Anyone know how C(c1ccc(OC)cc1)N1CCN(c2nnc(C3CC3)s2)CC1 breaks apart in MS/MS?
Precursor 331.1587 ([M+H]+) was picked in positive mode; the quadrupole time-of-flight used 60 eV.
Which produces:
strong (>30%): 121.0654 [C8H9O+]
medium (5-30%): 77.0394 [C6H5+] 78.0471 [C6H6+] 91.0550 [C7H7+]
weak (<5%): 106.0422
Collision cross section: 185.0
